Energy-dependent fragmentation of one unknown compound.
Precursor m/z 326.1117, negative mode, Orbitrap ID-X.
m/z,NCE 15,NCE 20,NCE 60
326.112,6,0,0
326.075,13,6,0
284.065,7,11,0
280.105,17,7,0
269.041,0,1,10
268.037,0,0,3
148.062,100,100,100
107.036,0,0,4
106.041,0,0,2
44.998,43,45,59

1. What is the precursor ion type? [M+HCOO]-
2. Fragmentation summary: 280.105 C11H14N5O4-
3. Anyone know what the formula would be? C11H15N5O4
4. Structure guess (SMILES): Cc1nc(N)c2ncn(C3OC(CO)C(O)C3O)c2n1
5. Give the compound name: 2-Methyladenosine
